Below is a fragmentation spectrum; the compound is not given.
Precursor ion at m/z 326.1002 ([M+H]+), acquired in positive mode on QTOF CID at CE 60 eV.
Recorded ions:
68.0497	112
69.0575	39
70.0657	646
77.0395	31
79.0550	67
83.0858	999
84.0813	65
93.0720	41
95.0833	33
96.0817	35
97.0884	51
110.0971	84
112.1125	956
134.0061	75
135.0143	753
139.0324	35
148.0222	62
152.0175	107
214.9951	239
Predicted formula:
C14H19N3O2S2
Can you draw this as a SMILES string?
CC1(C)CNCCC1NS(=O)(=O)c1cnc2ccsc2c1
